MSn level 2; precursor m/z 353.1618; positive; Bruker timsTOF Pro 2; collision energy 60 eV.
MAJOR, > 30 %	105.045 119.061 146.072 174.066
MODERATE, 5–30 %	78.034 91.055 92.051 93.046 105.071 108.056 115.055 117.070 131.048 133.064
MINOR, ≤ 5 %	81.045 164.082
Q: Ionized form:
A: [M+H]+
Q: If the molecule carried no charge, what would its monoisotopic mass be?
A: 352.1535
Q: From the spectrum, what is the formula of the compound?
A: C19H20N4O3
Q: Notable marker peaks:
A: 91.055 = benzyl/tropylium
Q: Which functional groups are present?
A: carboxylic acid, amide, benzene ring, pyrazole, pyrimidine
Q: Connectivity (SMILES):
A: Cc1cc2ncc(C(=O)NCC(Cc3ccccc3)C(=O)O)c(C)n2n1
